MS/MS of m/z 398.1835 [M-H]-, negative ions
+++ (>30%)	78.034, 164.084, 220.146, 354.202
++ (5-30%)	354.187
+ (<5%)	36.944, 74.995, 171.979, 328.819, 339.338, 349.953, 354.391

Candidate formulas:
C20H25N5O4 (+0.3 ppm), C21H21N9 (-3.0 ppm), C14H27F2N5O6 (-5.4 ppm), C17H29N5O4S (-8.1 ppm), C17H28F3NO6 (+9.8 ppm); 79 CHNOPSFCl formulas within 10 ppm
Formula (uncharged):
C20H25N5O4
Key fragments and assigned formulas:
220.146 C12H18N3O-, 164.084 C8H10N3O-, 78.034 C5H4N-
Suggested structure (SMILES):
N1(C(C)(C)C)C(=O)CC(CNC(=O)c2cncc(C(=O)O)c2)C1c1cnn(C)c1
Instrument:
Bruker timsTOF Pro 2
Which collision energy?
40 eV
Collision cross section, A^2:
214.9
